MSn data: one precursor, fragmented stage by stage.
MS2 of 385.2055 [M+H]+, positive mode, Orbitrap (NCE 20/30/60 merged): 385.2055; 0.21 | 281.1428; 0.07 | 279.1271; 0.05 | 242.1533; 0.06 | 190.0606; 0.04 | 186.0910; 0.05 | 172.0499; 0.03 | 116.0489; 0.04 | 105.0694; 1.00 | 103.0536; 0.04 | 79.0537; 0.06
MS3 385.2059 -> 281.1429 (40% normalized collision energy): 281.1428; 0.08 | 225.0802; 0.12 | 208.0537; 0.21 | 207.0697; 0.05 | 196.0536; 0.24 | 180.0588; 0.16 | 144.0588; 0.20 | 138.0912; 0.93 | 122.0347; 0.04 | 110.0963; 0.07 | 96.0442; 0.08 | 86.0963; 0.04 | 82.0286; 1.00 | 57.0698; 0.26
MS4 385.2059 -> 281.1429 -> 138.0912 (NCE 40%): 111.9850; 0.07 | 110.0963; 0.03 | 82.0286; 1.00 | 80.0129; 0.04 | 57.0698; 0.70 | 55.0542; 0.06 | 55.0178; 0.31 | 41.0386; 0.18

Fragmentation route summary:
C21H29N4OS+ -(C8H8)-> C13H21N4OS+
Formula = C21H28N4OS
Smiles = Cc1ccc(CN(Cc2cc(=O)n3nc(C(C)C)sc3n2)CC(C)C)cc1
